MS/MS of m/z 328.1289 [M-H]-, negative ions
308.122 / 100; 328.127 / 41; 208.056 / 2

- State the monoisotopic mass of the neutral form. 329.1351
- Possible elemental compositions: C11H20N7O3P (-1.1 ppm), C15H18F3N3O2 (+3.2 ppm), C13H23N5OS2 (+5.4 ppm), C12H22F3N3O2S (-7.0 ppm), C8H15F4N9O (+7.9 ppm); 47 CHNOPSFCl formulas within 10 ppm
- Formula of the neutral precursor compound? C15H18F3N3O2
- Fragment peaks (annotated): 308.122 C15H16F2N3O2-
- SMILES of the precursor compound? CN(C)C(=O)N1CCC(C(=O)Nc2cc(F)c(F)cc2F)CC1
- MS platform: Bruker timsTOF Pro 2
- Collision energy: 20 eV
- CCS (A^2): 177.7
